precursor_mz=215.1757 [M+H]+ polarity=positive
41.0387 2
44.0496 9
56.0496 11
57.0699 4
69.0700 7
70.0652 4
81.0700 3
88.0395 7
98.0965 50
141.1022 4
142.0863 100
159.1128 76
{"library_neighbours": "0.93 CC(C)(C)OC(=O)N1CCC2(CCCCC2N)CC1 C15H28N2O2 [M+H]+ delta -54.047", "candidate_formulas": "C11H22N2O2 (+1.4 ppm)", "formula": "C11H22N2O2", "fragments": "159.1128 C7H15N2O2+, 142.0863 C7H12NO2+, 98.0965 C6H12N+, 56.0496 C3H6N+, 44.0496 C2H6N+", "neutral_losses": "C4H8 (butene) to 159.1128", "smiles": "CC(C)(C)OC(=O)N1CCC(CN)CC1", "instrument": "Orbitrap ID-X", "collision_energy": "merged NCE 15/20/60"}
